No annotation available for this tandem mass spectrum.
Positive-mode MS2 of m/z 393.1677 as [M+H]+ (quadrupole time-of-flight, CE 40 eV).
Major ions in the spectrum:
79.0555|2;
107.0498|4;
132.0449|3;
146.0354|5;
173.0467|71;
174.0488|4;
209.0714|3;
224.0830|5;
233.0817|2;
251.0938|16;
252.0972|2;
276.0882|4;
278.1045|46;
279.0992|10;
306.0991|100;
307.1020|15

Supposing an [M+H]+ ion, M works out to 393.1677 - 1.0073 = 392.1604 Da.
There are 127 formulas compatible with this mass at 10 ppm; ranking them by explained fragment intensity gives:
C13H26ClN8O2P -0.2 ppm, 95%
C11H22FN10O3P +1.6 ppm, 95%
C20H20N6O3 +1.9 ppm, 95%
C18H25N4O4P -2.3 ppm, 94%
C19H25ClN4O3 -2.8 ppm, 92%
Parsimony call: C20H20N6O3 (+1.9 ppm, RDBE 14) beats C13H26ClN8O2P, which covers the fragments equally but needs more heteroatom kinds.
With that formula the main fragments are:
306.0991 C16H12N5O2+, loss of morpholine (C4H9NO)
279.0992 C14H11N6O+, loss of C6H10O2
278.1045 C15H12N5O+, loss of C5H9NO2
224.0830 C13H10N3O+, loss of C7H11N3O2
173.0467 C8H5N4O+, loss of C12H16N2O2
Fragment-to-structure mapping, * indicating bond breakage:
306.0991 *C(=O)c1cc(NC(=O)c2ccc(-n3cncn3)nc2)ccc1C
278.1045 *c1cc(NC(=O)c2ccc(-n3cncn3)nc2)ccc1C
173.0467 *C(=O)c1ccc(-n2cncn2)nc1
Annotation: Cc1ccc(NC(=O)c2ccc(-n3cncn3)nc2)cc1C(=O)N1CCOCC1, C20H20N6O3
